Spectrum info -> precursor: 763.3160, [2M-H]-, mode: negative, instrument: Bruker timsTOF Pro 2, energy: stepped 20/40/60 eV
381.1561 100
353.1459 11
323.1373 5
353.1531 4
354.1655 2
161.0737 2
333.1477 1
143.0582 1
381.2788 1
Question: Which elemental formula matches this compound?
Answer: C18H21F3N4O2
Question: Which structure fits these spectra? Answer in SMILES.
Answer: O=C(CC1CCC(C(F)(F)F)CC1)Nc1ccc(-n2cc(CO)nn2)cc1
Question: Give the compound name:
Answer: N-{4-[4-(hydroxymethyl)-1H-1,2,3-triazol-1-yl]phenyl}-2-[4-(trifluoromethyl)cyclohexyl]acetamide
